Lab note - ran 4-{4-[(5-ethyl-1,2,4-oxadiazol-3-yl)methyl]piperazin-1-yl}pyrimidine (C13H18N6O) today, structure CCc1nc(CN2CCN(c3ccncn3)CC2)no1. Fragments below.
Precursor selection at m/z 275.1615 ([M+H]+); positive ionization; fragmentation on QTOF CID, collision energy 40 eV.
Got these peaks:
148.0879 100
122.0724 69
95.0611 22
108.0562 11
120.0563 8
82.0654 7
177.1138 7
134.0724 6
79.0296 6
107.0612 5
96.0570 4
81.0453 4
146.0720 4
121.0636 3
